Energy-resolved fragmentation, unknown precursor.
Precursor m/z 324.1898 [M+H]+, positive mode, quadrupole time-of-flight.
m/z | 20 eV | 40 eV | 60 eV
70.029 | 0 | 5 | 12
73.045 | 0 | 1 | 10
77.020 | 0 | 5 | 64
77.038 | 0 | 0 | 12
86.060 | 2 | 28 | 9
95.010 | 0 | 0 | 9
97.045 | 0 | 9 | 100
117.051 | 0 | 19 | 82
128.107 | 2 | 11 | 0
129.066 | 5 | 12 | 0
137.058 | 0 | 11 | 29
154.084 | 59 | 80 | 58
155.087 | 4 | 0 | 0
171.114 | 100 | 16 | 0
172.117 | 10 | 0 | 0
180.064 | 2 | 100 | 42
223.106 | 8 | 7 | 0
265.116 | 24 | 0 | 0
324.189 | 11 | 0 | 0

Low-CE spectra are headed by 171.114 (C8H15N2O2+); high-CE spectra are headed by 97.045 (C6H6F+).
Question: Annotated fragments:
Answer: 265.116 C11H16F3N2O2+; 180.064 C7H9F3NO+; 171.114 C8H15N2O2+; 154.084 C6H11F3N+; 137.058 C6H8F3+; 129.066 C5H9N2O2+; 128.107 C7H14NO+; 117.051 C6H7F2+
Question: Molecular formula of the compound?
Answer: C14H24F3N3O2
Question: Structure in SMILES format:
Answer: CC(C)NC(=O)CC(C)NC(=O)N1CCCC(C(F)(F)F)C1
Question: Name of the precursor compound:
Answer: N-(propan-2-yl)-3-{[3-(trifluoromethyl)piperidine-1-carbonyl]amino}butanamide
